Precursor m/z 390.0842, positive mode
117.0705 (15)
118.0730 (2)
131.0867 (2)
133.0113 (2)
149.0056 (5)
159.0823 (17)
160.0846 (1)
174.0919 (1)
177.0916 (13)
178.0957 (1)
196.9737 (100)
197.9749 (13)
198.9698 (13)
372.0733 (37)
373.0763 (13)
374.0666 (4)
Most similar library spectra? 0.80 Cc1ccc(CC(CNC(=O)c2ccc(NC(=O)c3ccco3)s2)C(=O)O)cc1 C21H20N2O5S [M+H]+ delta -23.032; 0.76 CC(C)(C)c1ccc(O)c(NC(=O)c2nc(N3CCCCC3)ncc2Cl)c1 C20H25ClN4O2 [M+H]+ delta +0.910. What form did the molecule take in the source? [M+H]+. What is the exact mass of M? 389.0756. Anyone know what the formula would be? C19H19NO4S2. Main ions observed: 372.0733 C19H18NO3S2+, 196.9737 C8H5O2S2+, 117.0705 C9H9+. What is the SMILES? O=C(O)CCC(Cc1ccccc1)NS(=O)(=O)c1csc2ccccc12. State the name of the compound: 4-(1-benzothiophene-3-sulfonamido)-5-phenylpentanoic acid. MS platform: Bruker timsTOF Pro 2. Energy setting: 20 eV. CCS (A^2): 178.7.
